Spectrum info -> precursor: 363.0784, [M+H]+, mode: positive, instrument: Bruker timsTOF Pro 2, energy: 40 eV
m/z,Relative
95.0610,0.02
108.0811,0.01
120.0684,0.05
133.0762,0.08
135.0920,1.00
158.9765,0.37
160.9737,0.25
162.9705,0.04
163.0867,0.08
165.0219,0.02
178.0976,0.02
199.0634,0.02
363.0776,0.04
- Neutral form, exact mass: 362.0701
- Fragment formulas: 158.9765 C7H5Cl2+; 135.0920 C8H11N2+; 133.0762 C8H9N2+; 120.0684 C7H8N2+
- State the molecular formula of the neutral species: C17H16Cl2N4O
- What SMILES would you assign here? Cc1cn2c(n1)CC(c1nc(Cc3ccc(Cl)cc3Cl)no1)CC2
